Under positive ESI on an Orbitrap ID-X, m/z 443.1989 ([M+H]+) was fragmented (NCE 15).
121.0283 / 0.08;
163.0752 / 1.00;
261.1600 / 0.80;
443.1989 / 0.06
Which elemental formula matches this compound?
C22H24F2N6O2
Assigned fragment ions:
261.1600 C15H21N2O2+, 163.0752 C10H11O2+, 121.0283 C7H5O2+
Neutral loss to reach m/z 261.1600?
C7H4F2N4
Please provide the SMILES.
c1cc(OC(C)C)ccc1C(=O)N1CCN(Cc2nnnn2-c2ccc(F)c(F)c2)CC1
